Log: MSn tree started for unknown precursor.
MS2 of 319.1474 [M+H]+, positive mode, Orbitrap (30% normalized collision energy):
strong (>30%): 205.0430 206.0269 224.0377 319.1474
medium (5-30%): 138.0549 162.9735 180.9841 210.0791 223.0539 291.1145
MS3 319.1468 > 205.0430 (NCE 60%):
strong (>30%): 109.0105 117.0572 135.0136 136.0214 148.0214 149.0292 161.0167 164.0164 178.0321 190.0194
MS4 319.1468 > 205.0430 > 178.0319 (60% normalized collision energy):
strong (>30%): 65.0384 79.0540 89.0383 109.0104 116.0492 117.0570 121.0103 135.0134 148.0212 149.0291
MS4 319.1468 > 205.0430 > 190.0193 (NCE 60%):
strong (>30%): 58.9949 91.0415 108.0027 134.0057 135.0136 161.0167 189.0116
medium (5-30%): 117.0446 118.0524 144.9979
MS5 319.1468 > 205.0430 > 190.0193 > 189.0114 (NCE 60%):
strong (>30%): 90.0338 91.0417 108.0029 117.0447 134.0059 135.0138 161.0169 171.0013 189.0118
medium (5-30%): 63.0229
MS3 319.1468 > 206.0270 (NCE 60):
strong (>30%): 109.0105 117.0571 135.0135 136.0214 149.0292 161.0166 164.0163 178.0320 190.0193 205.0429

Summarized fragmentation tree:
C17H23N2O2S+ -(C7H14O)-> C10H9N2OS+ -(CHN)-> C9H8NOS+
C17H23N2O2S+ -(C7H14O)-> C10H9N2OS+ -(CH3)-> C9H6N2OS+ -(H)-> C9H5N2OS+
C17H23N2O2S+ -(C7H15N)-> C10H8NO2S+
Formula: C17H22N2O2S
Smiles: Cc1sc2ccn(C)c(=O)c2c1C(=O)NC1CCCCCC1
Name: N-CYCLOHEPTYL-2,5-DIMETHYL-4-OXO-4H,5H-THIENO[3,2-C]PYRIDINE-3-CARBOXAMIDE
